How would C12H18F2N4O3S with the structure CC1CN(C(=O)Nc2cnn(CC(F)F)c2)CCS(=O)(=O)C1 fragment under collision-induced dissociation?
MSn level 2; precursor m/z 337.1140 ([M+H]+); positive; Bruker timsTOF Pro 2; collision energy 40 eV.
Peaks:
MZ;rel. int.;ion
81.0008;10;CH5O2S+
82.0655;4;C5H8N+
84.0808;3;C5H10N+
110.0611;8;
111.0359;10;
126.0463;2;C5H5FN3+
126.0924;2;C7H12NO+
127.0308;3;
135.0475;13;C5H11O2S+
154.0410;12;C6H5FN3O+
154.1226;3;
164.0746;32;C6H14NO2S+
174.0479;100;C6H6F2N3O+
